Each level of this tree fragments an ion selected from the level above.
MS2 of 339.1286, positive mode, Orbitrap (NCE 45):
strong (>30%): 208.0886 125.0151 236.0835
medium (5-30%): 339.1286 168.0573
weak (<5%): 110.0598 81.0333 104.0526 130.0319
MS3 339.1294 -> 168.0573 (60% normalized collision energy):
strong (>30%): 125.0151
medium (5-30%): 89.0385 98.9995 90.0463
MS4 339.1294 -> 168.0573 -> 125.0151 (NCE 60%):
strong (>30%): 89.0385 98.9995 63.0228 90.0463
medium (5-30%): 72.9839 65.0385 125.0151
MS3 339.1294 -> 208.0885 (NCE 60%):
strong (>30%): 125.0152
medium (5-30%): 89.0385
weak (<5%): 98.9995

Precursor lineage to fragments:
C17H24ClN2OS+ -(C8H13NOS)-> C9H11ClN+ -(C2H5N)-> C7H6Cl+
C17H24ClN2OS+ -(C5H9NOS)-> C12H15ClN+
In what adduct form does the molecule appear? [M+H]+. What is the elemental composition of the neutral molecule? C17H23ClN2OS. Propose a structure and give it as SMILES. O=C(C1CCCN(Cc2ccccc2Cl)C1)N1CCSCC1.
